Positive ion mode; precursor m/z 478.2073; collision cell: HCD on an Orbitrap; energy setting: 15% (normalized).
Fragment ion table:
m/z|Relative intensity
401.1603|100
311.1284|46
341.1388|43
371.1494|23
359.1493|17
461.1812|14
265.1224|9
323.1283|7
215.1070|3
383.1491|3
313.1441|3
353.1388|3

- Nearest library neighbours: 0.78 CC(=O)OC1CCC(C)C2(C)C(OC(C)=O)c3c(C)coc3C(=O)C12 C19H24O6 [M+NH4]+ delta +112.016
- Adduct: [M+NH4]+
- Formula: C24H28O9
- What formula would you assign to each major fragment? 461.1812 C24H29O9+, 401.1603 C22H25O7+, 371.1494 C21H23O6+, 359.1493 C20H23O6+, 341.1388 C20H21O5+, 323.1283 C20H19O4+, 311.1284 C19H19O4+, 215.1070 C14H15O2+
- Which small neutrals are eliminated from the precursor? H3N (ammonia from the adduct) to 461.1812
- Assign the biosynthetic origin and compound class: Terpenoids / Diterpenoids / Colensane and Clerodane diterpenoids
- Structural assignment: CC(=O)OCC12C(=O)CC(C)C3(CC(c4ccoc4)OC3=O)C1CCC(OC(C)=O)C21CO1
- Which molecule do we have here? Teucryeminone
- Characteristic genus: Teucrium
